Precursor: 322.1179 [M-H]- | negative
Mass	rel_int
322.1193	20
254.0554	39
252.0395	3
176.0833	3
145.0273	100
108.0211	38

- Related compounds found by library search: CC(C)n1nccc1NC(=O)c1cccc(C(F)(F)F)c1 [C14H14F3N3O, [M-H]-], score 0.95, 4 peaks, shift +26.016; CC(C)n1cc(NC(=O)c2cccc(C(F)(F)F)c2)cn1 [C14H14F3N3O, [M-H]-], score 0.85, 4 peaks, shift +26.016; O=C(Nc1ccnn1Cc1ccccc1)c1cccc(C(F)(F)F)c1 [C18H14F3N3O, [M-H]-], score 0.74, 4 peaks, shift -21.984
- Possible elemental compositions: C16H16F3N3O (+1.9 ppm), C10H18FN5O6 (+3.3 ppm), C16H19F2N3S (-4.9 ppm), C9H19FN7O3P (-6.0 ppm), C10H19ClFN7O2 (-6.5 ppm); 41 CHNOPSFCl formulas within 10 ppm
- State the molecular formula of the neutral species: C16H16F3N3O
- Assign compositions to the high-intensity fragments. 254.0554 C11H7F3N3O-; 145.0273 C7H4F3-; 108.0211 C4H2N3O-
- Connectivity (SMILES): FC(F)(F)c1ccc(C(=O)Nc2ccnn2C2CCCC2)cc1
- Which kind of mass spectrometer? Bruker timsTOF Pro 2
- CE: 40 eV
- Collision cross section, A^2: 174.9
